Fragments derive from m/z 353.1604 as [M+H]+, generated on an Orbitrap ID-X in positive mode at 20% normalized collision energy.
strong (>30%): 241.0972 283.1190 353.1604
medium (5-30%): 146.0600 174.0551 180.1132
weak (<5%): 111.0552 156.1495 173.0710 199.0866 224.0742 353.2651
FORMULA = C19H20N4O3
SMILES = C(=O)(c1ccc2ccccc2n1)N1CCOC(c2noc(C(C)C)n2)C1
